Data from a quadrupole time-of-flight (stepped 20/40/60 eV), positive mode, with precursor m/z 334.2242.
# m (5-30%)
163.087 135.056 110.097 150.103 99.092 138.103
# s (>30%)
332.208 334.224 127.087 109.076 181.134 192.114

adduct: [M+H]+
formula: C17H27N5O2
fragments: 192.114 C10H14N3O+, 181.134 C10H17N2O+, 163.087 C9H11N2O+, 127.087 C6H11N2O+, 109.076 C6H9N2+
groups: amide; lactam; secondary amine; pyrrolidine; pyrazole
smiles: CCN1CCCN(C(=O)C2CNCC2c2cnn(C)c2C)CC1=O
